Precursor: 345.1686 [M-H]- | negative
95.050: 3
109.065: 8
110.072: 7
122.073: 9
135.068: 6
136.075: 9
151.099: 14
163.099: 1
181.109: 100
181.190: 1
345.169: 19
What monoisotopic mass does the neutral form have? 346.1753. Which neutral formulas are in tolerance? C24H26S (+1.0 ppm), C16H22N6O3 (+1.6 ppm), C21H24F2O2 (+4.2 ppm), C15H29F3O3S (-8.9 ppm); 49 CHNOPSFCl formulas within 10 ppm. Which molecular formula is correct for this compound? C16H22N6O3. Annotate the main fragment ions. 181.109 C8H13N4O-, 151.099 C7H11N4-, 135.068 C6H7N4-, 122.073 C6H8N3-, 110.072 C5H8N3-. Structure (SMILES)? CCc1n[nH]c(C2CN(C(=O)CCc3nc(C4CC4)no3)CCO2)n1. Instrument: Bruker timsTOF Pro 2. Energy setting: stepped 20/40/60 eV. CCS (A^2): 188.3.
